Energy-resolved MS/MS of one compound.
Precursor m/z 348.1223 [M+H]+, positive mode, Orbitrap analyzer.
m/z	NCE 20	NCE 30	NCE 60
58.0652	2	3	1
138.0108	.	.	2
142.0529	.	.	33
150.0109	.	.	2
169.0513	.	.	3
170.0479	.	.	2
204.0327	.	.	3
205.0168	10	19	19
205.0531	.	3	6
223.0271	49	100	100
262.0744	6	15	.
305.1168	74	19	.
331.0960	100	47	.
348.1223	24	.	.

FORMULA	C16H18ClN5O2
NAME	4-[1-(4-chlorophenyl)-1H-pyrazole-3-carbonyl]-1,4-diazepane-1-carboxamide
SMILES	NC(=O)N1CCCN(C(=O)c2ccn(-c3ccc(Cl)cc3)n2)CC1
